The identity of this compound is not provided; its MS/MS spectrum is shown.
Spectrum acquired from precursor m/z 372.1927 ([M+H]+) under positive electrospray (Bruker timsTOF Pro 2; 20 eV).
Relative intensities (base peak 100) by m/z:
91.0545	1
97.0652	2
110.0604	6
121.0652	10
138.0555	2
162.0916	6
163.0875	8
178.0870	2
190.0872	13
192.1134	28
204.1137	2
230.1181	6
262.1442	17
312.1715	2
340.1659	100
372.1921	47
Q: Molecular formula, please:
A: C20H25N3O4
Q: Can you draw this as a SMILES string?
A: c1ccc(C)c(OCC(=O)N2CCC(OC)(c3nc(C4CC4)no3)CC2)c1
Q: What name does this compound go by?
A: 1-[4-(3-cyclopropyl-1,2,4-oxadiazol-5-yl)-4-methoxypiperidin-1-yl]-2-(2-methylphenoxy)ethan-1-one
